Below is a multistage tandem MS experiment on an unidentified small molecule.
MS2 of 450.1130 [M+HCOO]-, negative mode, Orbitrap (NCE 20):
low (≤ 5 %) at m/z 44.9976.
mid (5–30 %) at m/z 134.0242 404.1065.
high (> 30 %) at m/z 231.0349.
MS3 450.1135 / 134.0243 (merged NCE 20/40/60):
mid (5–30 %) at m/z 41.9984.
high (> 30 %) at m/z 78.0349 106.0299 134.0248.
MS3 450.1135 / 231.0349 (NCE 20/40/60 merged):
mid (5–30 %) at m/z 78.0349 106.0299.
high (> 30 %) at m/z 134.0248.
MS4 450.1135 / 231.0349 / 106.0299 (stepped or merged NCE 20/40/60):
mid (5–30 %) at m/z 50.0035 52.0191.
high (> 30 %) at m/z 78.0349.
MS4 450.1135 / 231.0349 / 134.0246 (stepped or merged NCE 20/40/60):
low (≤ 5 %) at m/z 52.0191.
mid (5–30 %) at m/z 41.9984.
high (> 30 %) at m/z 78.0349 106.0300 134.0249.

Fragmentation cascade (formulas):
C23H20N3O5S-, minus C16H16N2O3S gives C7H4NO2-
Q: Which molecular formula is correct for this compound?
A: C22H19N3O3S
Q: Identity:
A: N-(4-{[5-(2-METHYLPHENYL)-1,3,4-OXADIAZOL-2-YL]METHOXY}PHENYL)-2-(THIOPHEN-2-YL)ACETAMIDE
Q: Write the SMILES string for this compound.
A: c1(-c2ccccc2C)nnc(COc2ccc(NC(=O)Cc3cccs3)cc2)o1
